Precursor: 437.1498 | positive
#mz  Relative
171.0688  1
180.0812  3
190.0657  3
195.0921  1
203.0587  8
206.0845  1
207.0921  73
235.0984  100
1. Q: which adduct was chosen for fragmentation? [M+H]+
2. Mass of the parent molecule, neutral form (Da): 436.1415
3. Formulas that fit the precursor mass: C19H21F5N2O4 (+0.9 ppm), C14H19F3N8O5 (-1.2 ppm), C22H21ClN6O2 (+2.5 ppm), C25H25FN2S2 (-4.1 ppm), C21H31Cl2FO2S (+4.4 ppm); 125 CHNOPSFCl formulas within 5 ppm
4. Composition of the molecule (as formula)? C22H21ClN6O2
5. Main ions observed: 235.0984 C14H11N4+; 207.0921 C14H11N2+; 203.0587 C8H12ClN2O2+
6. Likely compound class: Benzene and substituted derivatives / Biphenyls and derivatives
7. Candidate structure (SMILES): CCCCc1nc(Cl)c(C(=O)O)n1Cc1ccc(-c2ccccc2-c2nn[nH]n2)cc1
8. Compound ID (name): Losartan carboxylic acid
9. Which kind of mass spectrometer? Orbitrap ID-X
10. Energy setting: NCE 20%
